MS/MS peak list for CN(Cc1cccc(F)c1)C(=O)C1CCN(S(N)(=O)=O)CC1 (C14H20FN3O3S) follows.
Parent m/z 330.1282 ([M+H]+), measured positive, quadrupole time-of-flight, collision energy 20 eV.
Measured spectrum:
109.045/29 (C7H6F+); 112.076/47 (C6H10NO+); 140.088/56 (C8H11FN+); 163.054/42; 191.049/82; 205.065/31 (C7H13N2O3S+);
313.103/100 (C14H18FN2O3S+); 330.129/98 (C14H21FN3O3S+)
Ion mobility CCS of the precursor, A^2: 174.3
